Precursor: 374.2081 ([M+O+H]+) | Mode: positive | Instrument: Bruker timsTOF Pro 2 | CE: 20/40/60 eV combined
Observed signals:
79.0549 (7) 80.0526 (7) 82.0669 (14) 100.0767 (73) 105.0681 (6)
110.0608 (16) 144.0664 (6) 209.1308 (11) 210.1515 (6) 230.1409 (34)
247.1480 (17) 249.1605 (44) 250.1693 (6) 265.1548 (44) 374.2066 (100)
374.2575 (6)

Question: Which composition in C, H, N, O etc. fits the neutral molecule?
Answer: C20H27N3O3
Question: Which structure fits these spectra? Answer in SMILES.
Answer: c1(C)noc(C)c1COC1CCN(CC(=O)NCc2cccc(C)c2)C1
Question: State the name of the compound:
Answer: 2-{3-[(3,5-dimethyl-1,2-oxazol-4-yl)methoxy]pyrrolidin-1-yl}-N-[(3-methylphenyl)methyl]acetamide
